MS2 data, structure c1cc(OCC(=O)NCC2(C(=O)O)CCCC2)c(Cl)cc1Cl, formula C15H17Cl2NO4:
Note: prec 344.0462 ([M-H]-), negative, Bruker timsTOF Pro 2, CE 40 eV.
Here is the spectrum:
124.9796 [5] (C6H2ClO-); 142.0869 [7] (C7H12NO2-); 159.9726 [48]; 160.9567 [100] (C6H3Cl2O-)
217.9774 [4] (C8H6Cl2NO2-)
Ion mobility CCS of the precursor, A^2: 179.4
